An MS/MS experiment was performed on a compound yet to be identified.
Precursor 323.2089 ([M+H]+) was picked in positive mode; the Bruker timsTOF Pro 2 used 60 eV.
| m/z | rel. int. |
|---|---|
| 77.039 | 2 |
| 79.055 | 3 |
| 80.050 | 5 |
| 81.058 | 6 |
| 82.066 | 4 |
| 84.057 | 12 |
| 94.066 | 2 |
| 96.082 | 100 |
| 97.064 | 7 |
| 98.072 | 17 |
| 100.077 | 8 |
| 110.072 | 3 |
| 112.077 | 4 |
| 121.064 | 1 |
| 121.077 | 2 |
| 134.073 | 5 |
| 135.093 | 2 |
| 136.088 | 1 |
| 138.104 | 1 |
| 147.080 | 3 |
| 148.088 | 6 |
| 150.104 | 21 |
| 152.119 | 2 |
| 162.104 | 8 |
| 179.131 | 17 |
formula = C16H26N4O3
smiles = Cn1cnnc1CC1(O)CCCN(C(=O)COC2CCCC2)C1
